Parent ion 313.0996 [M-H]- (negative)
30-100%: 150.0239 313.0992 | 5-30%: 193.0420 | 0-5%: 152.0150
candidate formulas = C17H15FN2O3 (+0.7 ppm), C10H12F2N8O2 (+5.6 ppm), C12H21F2O5P (-8.2 ppm), C13H11FN8O (+9.2 ppm); 54 CHNOPSFCl formulas within 10 ppm
formula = C17H15FN2O3
precursor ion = C17H14FN2O3-
fragments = 193.0420 C9H6FN2O2-; 150.0239 C7H3FN2O-
groups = phenol; alcohol; benzene ring; aryl fluoride
smiles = Oc1ccc(-c2noc(CC(O)Cc3ccccc3)n2)c(F)c1
name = 3-fluoro-4-[5-(2-hydroxy-3-phenylpropyl)-1,2,4-oxadiazol-3-yl]phenol
instrument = Bruker timsTOF Pro 2
collision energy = stepped 20/40/60 eV
ccs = 179.3
